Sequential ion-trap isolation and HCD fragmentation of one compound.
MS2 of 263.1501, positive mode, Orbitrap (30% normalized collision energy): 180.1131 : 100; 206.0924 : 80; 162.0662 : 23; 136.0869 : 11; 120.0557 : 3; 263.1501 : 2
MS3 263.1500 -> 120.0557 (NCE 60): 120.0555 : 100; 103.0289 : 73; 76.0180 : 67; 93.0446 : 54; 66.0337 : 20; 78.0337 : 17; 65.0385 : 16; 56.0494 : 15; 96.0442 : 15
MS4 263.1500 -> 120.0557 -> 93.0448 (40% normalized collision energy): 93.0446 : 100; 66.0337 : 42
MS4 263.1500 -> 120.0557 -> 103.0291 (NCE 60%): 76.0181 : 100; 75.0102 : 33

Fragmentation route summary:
C13H19N4O2+ -(C7H13NO2)-> C6H6N3+ -(CHN)-> C5H5N2+
C13H19N4O2+ -(C7H13NO2)-> C6H6N3+ -(H3N)-> C6H3N2+
{"adduct": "[M+H]+", "formula": "C13H18N4O2", "smiles": "O=C(Nc1cccnc1N1CCOCC1)NC1CC1", "name": "3-cyclopropyl-1-[2-(morpholin-4-yl)pyridin-3-yl]urea"}
